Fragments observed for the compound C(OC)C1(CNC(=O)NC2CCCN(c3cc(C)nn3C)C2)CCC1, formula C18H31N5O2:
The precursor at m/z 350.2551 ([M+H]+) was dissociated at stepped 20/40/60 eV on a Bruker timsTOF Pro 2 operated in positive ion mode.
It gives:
350.2559 <1.00> (C18H32N5O2+)
221.1404 <0.75> (C11H17N4O+)
178.1344 <0.59> (C10H16N3+)
195.1608 <0.13> (C10H19N4+)
81.0700 <0.13> (C6H9+)
124.0872 <0.12> (C6H10N3+)
150.1031 <0.11> (C8H12N3+)
110.0719 <0.10> (C5H8N3+)
122.0717 <0.07> (C6H8N3+)
